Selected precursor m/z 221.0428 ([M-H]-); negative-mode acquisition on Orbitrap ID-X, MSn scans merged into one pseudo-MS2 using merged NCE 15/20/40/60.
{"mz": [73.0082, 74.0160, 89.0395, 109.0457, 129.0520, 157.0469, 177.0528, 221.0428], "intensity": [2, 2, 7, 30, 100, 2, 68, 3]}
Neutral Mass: 222.0504
Formula: C9H9F3O3
Neutral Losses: CO2 (carbon dioxide) to 177.0528
Smiles: CC(C)c1occ(C(F)(F)F)c1C(=O)O
Name: 2-(propan-2-yl)-4-(trifluoromethyl)furan-3-carboxylic acid
